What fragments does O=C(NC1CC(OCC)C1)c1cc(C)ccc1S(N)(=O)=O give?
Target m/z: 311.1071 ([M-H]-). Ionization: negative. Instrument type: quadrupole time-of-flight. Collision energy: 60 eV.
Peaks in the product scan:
s >30% at m/z 79.9815 [H2NO2S-].
m 5-30% at m/z 61.9705 [NOS-]; 63.9623 [O2S-]; 77.9653 [NO2S-]; 78.9737 [HNO2S-]; 144.0459 [C9H6NO-]; 169.0200 [C7H7NO2S-].
w <5% at m/z 104.0504 [C7H6N-]; 106.0431; 160.0403; 170.0286 [C7H8NO2S-].
CCS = 184.6
